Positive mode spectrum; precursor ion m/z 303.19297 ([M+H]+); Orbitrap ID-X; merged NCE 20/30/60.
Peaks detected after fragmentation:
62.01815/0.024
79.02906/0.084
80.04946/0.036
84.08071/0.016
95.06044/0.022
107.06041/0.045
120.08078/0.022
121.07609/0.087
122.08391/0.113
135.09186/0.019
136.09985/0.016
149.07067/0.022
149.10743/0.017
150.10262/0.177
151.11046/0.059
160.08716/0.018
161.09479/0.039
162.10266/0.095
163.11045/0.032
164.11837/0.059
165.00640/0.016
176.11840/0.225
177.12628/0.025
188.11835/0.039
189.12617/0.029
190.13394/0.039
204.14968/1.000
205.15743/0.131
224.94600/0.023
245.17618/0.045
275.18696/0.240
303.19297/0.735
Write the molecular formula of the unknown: C15H22N6O
Annotated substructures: alcohol, piperidine, pyrimidine
Report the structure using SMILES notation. CC(C)c1nccc(N2CCCC(n3cc(CO)nn3)C2)n1
